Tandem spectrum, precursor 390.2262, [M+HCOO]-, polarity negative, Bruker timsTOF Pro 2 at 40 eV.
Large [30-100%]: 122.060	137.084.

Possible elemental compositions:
C19H30F3NO (+0.1 ppm), C17H27N7O (+0.8 ppm), C14H28FN7O2 (-2.5 ppm), C22H29F2N (+3.4 ppm); 16 CHNOPSFCl formulas within 10 ppm
What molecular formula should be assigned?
C17H27N7O
What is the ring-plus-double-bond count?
8
Suggested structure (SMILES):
CN(C)c1ncc(NC(=O)NC(C)c2cn(C(C)(C)C)nc2C)cn1
